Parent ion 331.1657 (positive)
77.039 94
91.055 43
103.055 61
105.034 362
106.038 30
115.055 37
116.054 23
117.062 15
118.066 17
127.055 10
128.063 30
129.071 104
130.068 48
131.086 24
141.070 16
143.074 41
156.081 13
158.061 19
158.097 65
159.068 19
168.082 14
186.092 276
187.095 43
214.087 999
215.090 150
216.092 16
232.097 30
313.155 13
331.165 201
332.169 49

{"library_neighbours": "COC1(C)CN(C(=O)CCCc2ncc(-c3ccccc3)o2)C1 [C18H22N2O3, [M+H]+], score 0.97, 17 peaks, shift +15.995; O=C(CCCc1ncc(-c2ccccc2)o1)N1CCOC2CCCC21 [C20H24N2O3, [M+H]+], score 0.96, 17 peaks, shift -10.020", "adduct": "[M+H]+", "neutral_mass": "330.1580", "candidate_formulas": "C18H28ClFS (0.0 ppm), C18H22N2O4 (+1.4 ppm), C11H19FN8O3 (+6.1 ppm); 47 CHNOPSFCl formulas within 10 ppm", "formula": "C18H22N2O4", "diagnostic_ions": "77.039 = phenyl", "groups": "carboxylic acid, amide, benzene ring", "smiles": "CC(C)C(NC(=O)CCCc1ncc(-c2ccccc2)o1)C(=O)O", "name": "3-methyl-2-[4-(5-phenyl-1,3-oxazol-2-yl)butanamido]butanoic acid", "instrument": "Bruker timsTOF Pro 2", "collision_energy": "stepped 20/40/60 eV", "ccs": "185.9"}
